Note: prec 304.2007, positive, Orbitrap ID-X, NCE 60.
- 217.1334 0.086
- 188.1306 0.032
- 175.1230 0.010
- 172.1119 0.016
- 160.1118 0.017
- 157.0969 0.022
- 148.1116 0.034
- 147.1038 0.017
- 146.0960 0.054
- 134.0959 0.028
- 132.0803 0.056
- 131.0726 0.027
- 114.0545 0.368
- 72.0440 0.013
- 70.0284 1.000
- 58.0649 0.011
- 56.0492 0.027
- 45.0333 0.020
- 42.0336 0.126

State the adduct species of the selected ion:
[M+H]+
State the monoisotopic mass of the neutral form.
303.1947
Which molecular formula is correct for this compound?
C17H25N3O2
Resolved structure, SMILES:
Cc1ccc(N2CCN(C(=O)N3CCOCC3)CC2)c(C)c1
